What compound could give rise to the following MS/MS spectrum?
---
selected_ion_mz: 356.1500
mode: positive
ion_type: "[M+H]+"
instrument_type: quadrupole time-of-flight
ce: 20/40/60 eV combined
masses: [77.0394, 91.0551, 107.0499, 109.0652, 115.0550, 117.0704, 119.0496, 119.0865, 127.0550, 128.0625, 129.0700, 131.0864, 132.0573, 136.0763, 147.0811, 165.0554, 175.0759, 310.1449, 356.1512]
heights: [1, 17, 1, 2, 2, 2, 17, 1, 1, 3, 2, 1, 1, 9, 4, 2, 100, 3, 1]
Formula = C20H21NO5
Smiles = COc1cccc(C(NC(=O)c2cccc(C3CCOC3)c2)C(=O)O)c1
